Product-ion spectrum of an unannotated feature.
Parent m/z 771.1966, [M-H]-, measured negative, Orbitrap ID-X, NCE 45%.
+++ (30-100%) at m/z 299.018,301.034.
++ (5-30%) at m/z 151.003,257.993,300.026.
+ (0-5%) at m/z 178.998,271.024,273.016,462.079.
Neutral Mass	772.2062
Diagnostic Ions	151.003 = flavonoid A-ring RDA ion (1,3A-)
Formula	C33H40O21
Class	Phenylpropanoids and polyketides > Flavonoids > Flavonoid glycosides
Smiles	CC1OC(Oc2c(-c3ccc(O)c(O)c3)oc3cc(OC4OC(CO)C(O)C(O)C4O)cc(O)c3c2=O)C(O)C(O)C1OC1OC(CO)C(O)C(O)C1O
